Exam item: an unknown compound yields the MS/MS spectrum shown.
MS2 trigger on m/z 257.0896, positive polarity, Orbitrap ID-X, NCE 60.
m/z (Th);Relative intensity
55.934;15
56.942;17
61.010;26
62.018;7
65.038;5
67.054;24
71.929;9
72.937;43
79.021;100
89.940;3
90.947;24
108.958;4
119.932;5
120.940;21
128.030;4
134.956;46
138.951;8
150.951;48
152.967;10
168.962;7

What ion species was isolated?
[M+H-H2O]+
Which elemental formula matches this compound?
C12H13F3N2O2
What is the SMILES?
CC1CN(c2ncccc2C(F)(F)F)CC1C(=O)O
